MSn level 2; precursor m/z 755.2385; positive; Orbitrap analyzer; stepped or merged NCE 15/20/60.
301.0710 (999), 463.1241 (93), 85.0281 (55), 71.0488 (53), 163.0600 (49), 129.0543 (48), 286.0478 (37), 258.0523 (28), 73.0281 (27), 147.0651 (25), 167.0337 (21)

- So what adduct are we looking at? [M+H]+
- Molecular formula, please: C34H42O19
- Annotate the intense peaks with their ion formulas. 463.1241 C22H23O11+; 301.0710 C16H13O6+; 163.0600 C6H11O5+; 85.0281 C4H5O2+; 71.0488 C4H7O+
- Biosynthetic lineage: Shikimates and Phenylpropanoids > Flavonoids > Flavonols
- Proper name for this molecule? Catharticin
- Please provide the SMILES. O(CC1OC(Oc2c(-c3ccc(O)cc3)oc3cc(OC)cc(O)c3c2=O)C(O)C(O)C1O)C1OC(C)C(O)C(OC2OC(C)C(O)C(O)C2O)C1O
- What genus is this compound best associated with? Rhamnus
